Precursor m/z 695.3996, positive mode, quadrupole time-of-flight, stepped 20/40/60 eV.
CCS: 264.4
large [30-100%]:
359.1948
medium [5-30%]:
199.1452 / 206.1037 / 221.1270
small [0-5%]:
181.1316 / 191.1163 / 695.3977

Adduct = [2M+Na]+
Formula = C18H28N2O4
Fragments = 359.1948 C18H28N2NaO4+; 221.1270 C10H18N2NaO2+; 181.1316 C8H18N2NaO+
Rdbe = 6
Smiles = COc1cc(C)ccc1OCC(=O)N(C)CC1CC(OC)CN1C
